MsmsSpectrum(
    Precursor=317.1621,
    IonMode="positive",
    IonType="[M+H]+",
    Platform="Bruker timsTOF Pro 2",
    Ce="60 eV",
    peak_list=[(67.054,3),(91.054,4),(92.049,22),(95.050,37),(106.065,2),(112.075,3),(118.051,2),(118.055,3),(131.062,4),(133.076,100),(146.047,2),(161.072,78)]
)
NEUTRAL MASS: 316.1535
PRECURSOR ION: C16H21N4O3+
FRAGMENTS: 161.072 C9H9N2O+, 133.076 C8H9N2+, 131.062 C8H7N2+, 95.050 C6H7O+, 92.049 C6H6N+
FORMULA: C16H20N4O3
RDBE: 9
GROUPS: amide; benzene ring; imidazole
SMILES: Cn1c(=O)n(CC(=O)NC2CCCC2C(N)=O)c2ccccc21
